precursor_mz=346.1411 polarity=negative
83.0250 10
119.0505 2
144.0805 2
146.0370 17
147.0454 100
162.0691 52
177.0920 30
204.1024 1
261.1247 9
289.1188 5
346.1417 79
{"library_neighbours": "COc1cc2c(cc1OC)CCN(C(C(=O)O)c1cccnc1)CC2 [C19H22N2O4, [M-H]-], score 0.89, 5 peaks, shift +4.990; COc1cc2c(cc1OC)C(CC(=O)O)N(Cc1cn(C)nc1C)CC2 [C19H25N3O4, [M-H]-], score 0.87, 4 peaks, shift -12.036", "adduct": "[M-H]-", "formula": "C17H21N3O5", "fragments": "177.0920 C11H13O2-, 162.0691 C8H8N3O-, 147.0454 C9H7O2-, 146.0370 C7H4N3O-, 83.0250 C3H3N2O-", "smiles": "COc1cc2c(cc1OC)C(CC(=O)O)N(Cc1nonc1C)CC2", "instrument": "Bruker timsTOF Pro 2", "collision_energy": "20/40/60 eV combined", "ccs": "186.3"}
